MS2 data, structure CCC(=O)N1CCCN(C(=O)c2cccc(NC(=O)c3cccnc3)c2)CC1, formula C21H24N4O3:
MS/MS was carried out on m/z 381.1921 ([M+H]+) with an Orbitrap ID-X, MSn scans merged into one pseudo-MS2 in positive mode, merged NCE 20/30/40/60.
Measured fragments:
strong (>30%): 51.0229 78.0337 106.0287 170.0600 225.0659
medium (5-30%): 50.0151 65.0385 115.0542 141.0573 142.0651 169.0760 197.0709 282.1238
weak (<5%): 79.0416 96.0443 152.0494 168.0682 215.0816 325.1657 381.1915
